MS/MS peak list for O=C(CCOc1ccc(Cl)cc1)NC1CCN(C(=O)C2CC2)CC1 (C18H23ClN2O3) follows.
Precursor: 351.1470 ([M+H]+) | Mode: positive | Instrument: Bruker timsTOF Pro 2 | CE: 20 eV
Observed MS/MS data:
dominant [above 30% of base peak]	351.1472 [C18H24ClN2O3+], 283.1217 [C14H20ClN2O2+]
intermediate [5-30%]	169.1339 [C9H17N2O+], 152.1075 [C9H14NO+], 84.0813 [C5H10N+]
minor [below 5%]	265.1107 [C14H18ClN2O+]
